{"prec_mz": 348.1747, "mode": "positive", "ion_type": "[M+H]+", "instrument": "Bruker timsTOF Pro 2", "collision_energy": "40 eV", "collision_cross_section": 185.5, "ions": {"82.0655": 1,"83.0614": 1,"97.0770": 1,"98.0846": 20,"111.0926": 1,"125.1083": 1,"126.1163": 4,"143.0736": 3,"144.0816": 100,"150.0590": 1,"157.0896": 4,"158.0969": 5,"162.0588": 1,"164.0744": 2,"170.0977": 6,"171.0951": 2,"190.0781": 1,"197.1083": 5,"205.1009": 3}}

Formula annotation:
C18H25N3O2S
Compound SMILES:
C(CN1CCN(Cc2cc(C)nc3ccccc23)CC1)S(C)(=O)=O
